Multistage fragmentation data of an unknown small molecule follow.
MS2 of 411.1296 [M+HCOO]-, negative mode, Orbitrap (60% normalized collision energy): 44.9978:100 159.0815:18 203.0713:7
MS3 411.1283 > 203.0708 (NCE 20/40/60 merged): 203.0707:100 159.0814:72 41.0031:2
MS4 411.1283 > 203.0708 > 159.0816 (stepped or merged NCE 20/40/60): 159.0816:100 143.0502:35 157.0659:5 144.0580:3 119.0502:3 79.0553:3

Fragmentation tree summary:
C19H23O10- -(C7H12O7)-> C12H11O3- -(CO2)-> C11H11O-
FORMULA: C18H22O8
CLASS: Organooxygen compounds / Carbohydrates and carbohydrate conjugates
SMILES: C=C(C)C1Cc2cc(C(=O)OC3OC(CO)C(O)C(O)C3O)ccc2O1
